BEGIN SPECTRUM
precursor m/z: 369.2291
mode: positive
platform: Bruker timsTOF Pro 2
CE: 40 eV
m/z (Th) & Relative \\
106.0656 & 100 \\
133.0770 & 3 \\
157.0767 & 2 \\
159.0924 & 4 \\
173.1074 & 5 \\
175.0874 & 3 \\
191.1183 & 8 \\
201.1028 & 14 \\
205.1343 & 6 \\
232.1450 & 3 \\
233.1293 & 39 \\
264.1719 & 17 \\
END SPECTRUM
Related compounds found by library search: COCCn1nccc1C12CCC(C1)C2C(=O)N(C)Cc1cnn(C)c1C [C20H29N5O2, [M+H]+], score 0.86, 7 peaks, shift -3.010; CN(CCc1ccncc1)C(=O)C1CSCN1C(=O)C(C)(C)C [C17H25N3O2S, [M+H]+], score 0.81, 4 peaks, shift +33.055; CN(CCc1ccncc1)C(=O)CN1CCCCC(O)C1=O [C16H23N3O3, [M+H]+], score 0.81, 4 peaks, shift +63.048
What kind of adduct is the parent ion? [M+H]+
Formula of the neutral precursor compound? C21H28N4O2
Key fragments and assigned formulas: 264.1719 C14H22N3O2+, 233.1293 C13H17N2O2+, 201.1028 C12H13N2O+, 191.1183 C11H15N2O+, 106.0656 C7H8N+
Q: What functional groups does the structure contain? amide; methoxy; pyridine; pyrazole
Annotation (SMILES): COCCn1nccc1C12CCC(C1)C2C(=O)N(C)CCc1ccncc1
